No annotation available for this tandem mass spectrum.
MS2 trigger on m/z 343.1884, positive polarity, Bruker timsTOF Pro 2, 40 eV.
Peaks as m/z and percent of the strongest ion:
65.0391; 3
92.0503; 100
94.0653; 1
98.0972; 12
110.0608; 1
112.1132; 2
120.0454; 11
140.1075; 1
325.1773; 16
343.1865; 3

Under [M+H]+, neutral M equals 343.1884 - 1.0073 = 342.1811 Da.
Of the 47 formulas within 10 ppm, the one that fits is C17H22N6O2 (+2.0 ppm, RDBE 10).
Subformula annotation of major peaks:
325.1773 C17H21N6O+, loss of water (H2O)
120.0454 C7H6NO+, loss of C10H17N5O
98.0972 C6H12N+, loss of C11H11N5O2
92.0503 C6H6N+, loss of C11H17N5O2
Structure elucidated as Cc1cccc(C(=O)Nc2ncn(CC(=O)N3CCCCCC3)n2)n1; its formula is C17H22N6O2.
